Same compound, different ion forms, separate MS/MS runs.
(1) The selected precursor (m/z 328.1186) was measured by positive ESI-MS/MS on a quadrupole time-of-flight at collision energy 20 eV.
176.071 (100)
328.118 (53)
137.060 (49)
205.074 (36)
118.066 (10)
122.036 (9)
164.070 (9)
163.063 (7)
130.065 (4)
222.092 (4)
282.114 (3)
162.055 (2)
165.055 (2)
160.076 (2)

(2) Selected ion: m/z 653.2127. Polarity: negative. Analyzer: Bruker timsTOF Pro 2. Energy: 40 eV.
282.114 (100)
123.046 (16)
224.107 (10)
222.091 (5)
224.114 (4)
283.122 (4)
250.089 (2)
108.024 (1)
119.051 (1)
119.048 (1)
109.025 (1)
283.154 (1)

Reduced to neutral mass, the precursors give 327.1113 from 328.1186 as [M+H]+; 327.1100 from 653.2127 as [2M-H]-.
{"formula": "C18H17NO5", "fragments": "from the [2M-H]- precursor, 282.114 C17H16NO3-, 224.107 C15H14NO-, 222.091 C15H12NO-, 123.046 C7H7O2-", "smiles": "COc1ccccc1OCC(=O)N1CC(C(=O)O)c2ccccc21"}
